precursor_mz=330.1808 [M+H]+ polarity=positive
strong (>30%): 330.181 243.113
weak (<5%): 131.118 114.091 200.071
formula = C18H23N3O3
neutral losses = C4H9NO (morpholine) to 243.113
smiles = Cc1ccc(-c2cc(CC(=O)NCCN3CCOCC3)no2)cc1
instrument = Orbitrap ID-X
collision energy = 20% (normalized)
